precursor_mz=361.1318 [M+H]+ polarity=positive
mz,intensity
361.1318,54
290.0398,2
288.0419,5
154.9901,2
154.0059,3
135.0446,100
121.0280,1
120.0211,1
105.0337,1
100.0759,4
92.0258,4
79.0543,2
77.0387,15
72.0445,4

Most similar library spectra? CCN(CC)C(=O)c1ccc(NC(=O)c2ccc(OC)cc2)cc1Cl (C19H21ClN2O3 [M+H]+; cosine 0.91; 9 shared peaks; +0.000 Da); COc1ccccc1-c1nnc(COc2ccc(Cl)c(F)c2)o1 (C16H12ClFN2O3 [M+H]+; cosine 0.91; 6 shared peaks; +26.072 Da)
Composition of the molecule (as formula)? C19H21ClN2O3
Losses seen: C4H11N (diethylamine) to 288.0419
Molecular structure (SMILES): CCN(CC)C(=O)c1ccc(NC(=O)c2ccccc2OC)cc1Cl
MS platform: Bruker timsTOF Pro 2
Energy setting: 20/40/60 eV combined
CCS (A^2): 189.0
